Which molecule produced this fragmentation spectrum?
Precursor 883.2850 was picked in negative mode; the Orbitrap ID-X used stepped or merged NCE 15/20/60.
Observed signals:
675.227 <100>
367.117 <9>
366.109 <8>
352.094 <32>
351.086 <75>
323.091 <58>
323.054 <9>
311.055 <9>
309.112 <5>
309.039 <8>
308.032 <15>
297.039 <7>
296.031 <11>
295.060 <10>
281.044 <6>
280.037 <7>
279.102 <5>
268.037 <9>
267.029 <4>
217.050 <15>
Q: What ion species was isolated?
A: [M+HCOO]-
Q: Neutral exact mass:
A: 838.2895
Q: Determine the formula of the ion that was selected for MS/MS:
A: C40H51O22-
Q: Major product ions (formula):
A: 675.227 C33H39O15-; 367.117 C21H19O6-; 366.109 C21H18O6-
Q: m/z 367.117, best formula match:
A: C21H19O6-
Q: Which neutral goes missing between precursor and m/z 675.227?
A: C7H12O7
Q: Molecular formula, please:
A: C39H50O20
Q: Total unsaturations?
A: 15
Q: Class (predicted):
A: Phenylpropanoids and polyketides > Flavonoids > Flavonoid glycosides
Q: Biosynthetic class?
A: Shikimates and Phenylpropanoids > Flavonoids > Flavonols
Q: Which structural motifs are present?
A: phenol; alcohol; methoxy; glycoside; benzene ring; prenyl
Q: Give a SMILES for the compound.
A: COc1ccc(-c2oc3c(CC=C(C)C)c(OC4OC(CO)C(O)C(O)C4O)cc(O)c3c(=O)c2OC2OC(C)C(O)C(O)C2OC2OC(CO)C(O)C(O)C2O)cc1
Q: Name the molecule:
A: Epimedin A
Q: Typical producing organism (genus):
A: Epimedium
